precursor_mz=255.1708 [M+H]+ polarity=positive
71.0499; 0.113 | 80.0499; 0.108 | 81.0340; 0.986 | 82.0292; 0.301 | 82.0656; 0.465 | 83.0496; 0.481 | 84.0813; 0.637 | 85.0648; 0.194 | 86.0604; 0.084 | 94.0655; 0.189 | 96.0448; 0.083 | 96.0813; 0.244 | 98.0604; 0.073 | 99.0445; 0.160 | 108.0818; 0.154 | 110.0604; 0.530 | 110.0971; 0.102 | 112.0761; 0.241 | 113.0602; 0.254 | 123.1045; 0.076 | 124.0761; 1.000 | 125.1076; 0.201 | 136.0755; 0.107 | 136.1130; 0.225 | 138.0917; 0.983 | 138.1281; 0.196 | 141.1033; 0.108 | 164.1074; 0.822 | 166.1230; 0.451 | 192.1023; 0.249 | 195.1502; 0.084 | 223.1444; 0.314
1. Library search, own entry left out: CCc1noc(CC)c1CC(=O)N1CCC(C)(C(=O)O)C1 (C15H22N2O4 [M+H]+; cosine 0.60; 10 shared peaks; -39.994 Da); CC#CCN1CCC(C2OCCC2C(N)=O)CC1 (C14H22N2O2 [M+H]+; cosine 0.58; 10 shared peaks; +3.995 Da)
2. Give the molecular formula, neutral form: C13H22N2O3
3. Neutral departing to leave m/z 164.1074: C3H9NO2
4. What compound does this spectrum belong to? 1-[1-(methoxymethyl)cyclopropanecarbonyl]-N-methylpiperidine-3-carboxamide
5. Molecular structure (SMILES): CNC(=O)C1CCCN(C(=O)C2(COC)CC2)C1
6. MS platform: Bruker timsTOF Pro 2
7. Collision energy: 40 eV
8. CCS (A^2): 155.0
